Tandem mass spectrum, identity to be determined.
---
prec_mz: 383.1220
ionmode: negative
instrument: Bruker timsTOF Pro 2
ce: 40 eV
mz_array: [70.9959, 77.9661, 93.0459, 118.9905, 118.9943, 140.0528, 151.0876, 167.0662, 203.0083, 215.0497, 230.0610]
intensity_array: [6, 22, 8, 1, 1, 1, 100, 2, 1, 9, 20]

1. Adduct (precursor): [M-H]-
2. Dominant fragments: 215.0497 C8H11N2O3S-, 151.0876 C8H11N2O-, 77.9661 NO2S-
3. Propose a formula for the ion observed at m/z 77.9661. NO2S-
4. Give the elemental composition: C16H24N4O3S2
5. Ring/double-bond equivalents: 7
6. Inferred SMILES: s1cc(CCNS(=O)(=O)c2cnn(C3CCOCC3)c2)nc1C(C)C
